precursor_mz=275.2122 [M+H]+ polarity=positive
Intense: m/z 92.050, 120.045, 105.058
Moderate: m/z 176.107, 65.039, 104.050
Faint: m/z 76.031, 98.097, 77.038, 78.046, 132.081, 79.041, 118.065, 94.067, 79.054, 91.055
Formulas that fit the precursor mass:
C17H26N2O (+1.5 ppm), C14H27FN2O2 (-2.7 ppm), C15H31O2P (-4.5 ppm), C16H31ClO (-5.2 ppm); 5 CHNOPSFCl formulas within 10 ppm
Formula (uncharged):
C17H26N2O
Which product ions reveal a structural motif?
77.038 = phenyl
What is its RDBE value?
6
Compound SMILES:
CC(C)CNc1ccc(C(=O)N2CCCCC2C)cc1
Record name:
4-(2-methylpiperidine-1-carbonyl)-N-(2-methylpropyl)aniline
MS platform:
Bruker timsTOF Pro 2
Which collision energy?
60 eV
Collision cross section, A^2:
173.4
